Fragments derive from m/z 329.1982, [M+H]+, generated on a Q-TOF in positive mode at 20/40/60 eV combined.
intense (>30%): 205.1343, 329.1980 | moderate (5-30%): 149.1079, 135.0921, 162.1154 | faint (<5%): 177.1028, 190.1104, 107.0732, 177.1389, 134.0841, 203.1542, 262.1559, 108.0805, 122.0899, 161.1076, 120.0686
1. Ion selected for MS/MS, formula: C18H25N4O2+
2. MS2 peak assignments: 205.1343 C12H17N2O+; 190.1104 C11H14N2O+; 177.1028 C10H13N2O+; 162.1154 C10H14N2+; 149.1079 C9H13N2+; 135.0921 C8H11N2+; 107.0732 C7H9N+
3. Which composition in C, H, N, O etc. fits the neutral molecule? C18H24N4O2
4. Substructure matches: alcohol, aniline nitrogen, pyridine, piperidine
5. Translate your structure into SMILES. C1CCC(O)(Cc2nc(C3CC3)no2)CN1c1ccnc(CC)c1
